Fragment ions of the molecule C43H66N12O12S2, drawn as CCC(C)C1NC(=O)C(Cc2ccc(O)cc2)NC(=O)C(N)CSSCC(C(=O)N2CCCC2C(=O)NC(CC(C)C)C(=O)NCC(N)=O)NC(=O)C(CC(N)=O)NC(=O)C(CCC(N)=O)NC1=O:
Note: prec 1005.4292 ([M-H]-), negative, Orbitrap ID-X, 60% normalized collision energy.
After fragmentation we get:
96.0087[486]  186.1237[831]  212.1029[612]  222.1234[746]  265.1656[999]  283.1762[822]
